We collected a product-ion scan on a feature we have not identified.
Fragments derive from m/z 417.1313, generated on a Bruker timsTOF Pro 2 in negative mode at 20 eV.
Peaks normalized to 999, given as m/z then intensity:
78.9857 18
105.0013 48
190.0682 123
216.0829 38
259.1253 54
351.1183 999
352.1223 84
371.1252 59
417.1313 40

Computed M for [M+HCOO]-: 417.1313 - 44.9982 = 372.1331
formula_candidates=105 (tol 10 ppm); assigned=C17H22F2N2O3S; error=+3.2 ppm; rdbe=7
Diagnostic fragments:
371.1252 C17H21F2N2O3S-, loss of formic acid from the adduct (CH2O2)
351.1183 C17H20FN2O3S-, loss of CH3FO2
259.1253 C15H16FN2O-, loss of C3H7FO4S
216.0829 C13H11FNO-, loss of C5H12FNO4S
105.0013 C3H5O2S-, loss of C15H18F2N2O3
The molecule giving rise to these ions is O=C(NCCN1CCS(=O)(=O)CC1)C1(c2ccc(F)cc2F)CCC1 (C17H22F2N2O3S).
